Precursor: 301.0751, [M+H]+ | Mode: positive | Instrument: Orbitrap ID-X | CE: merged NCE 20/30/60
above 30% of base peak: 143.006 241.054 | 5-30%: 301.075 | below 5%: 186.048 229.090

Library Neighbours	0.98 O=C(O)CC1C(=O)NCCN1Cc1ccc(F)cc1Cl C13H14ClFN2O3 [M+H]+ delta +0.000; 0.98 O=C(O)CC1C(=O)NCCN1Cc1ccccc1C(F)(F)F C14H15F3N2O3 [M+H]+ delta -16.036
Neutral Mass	300.0677
Formula	C13H14ClFN2O3
Smiles	C1(CC(=O)O)C(=O)NCCN1Cc1c(F)cccc1Cl
